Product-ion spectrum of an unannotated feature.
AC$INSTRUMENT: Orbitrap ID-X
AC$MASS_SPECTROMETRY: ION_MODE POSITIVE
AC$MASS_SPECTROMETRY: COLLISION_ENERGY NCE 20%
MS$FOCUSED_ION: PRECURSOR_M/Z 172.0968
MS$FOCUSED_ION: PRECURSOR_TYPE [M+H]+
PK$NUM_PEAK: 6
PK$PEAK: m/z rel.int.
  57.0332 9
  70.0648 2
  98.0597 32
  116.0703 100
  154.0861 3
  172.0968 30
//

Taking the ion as [M+H]+, the neutral mass is 172.0968 - 1.0073 = 171.0895 Da.
Tolerance 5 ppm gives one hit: C8H13NO3, mass error -0.1 ppm, RDBE 3.
MS2 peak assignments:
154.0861 C8H12NO2+, loss of water (H2O)
116.0703 C5H10NO2+, loss of C3H4O
98.0597 C5H8NO+, loss of C3H6O2
57.0332 C3H5O+, loss of C5H9NO2
Assign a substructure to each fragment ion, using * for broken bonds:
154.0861 *C(=O)C1CCN(C(=O)CC)C1
116.0703 *N1CCC(C(=O)O)C1
57.0332 *C(=O)CC
Answer: C8H13NO3, CCC(=O)N1CCC(C(=O)O)C1
Note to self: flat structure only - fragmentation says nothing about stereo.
